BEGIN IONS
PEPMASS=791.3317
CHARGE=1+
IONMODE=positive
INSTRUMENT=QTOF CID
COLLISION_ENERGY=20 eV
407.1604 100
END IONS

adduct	[2M+Na]+
formula	C19H21FN6O2
